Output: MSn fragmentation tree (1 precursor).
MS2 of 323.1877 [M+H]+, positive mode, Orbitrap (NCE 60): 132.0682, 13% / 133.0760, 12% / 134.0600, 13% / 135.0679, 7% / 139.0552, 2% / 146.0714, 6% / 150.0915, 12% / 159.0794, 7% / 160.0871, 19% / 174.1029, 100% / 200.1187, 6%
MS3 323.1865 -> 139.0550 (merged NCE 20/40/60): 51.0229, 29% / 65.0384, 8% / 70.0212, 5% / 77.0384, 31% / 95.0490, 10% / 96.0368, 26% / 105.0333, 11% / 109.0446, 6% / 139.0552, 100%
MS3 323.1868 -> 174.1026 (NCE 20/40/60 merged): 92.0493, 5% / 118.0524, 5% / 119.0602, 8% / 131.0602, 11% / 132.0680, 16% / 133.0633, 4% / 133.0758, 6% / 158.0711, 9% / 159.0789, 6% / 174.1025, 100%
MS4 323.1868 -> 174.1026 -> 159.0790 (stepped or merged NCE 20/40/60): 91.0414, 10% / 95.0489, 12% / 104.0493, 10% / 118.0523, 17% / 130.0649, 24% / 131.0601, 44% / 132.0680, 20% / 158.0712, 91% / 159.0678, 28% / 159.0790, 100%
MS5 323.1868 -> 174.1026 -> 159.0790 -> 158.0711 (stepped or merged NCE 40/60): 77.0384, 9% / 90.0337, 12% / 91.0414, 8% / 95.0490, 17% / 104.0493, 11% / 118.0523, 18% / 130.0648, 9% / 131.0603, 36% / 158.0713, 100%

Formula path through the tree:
C19H23N4O+ -(C9H11NO)-> C10H12N3+ -(CH3)-> C9H9N3+ -(H)-> C9H8N3+
formula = C19H22N4O
smiles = n1c(N2CCN(c3cccc(OC)c3)CC2)n(C)c2ccccc12
